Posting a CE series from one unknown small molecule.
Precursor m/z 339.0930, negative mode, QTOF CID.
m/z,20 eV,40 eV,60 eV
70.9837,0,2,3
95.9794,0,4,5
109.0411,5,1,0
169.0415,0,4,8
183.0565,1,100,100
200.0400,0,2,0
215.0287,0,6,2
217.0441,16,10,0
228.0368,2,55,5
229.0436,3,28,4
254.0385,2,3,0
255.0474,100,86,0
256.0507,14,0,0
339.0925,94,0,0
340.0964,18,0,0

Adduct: [M-H]-
Formula: C17H16N4O2S
Smiles: Cc1c(-c2ccccc2)[nH]c(SCc2nnc(C3CC3)o2)nc1=O
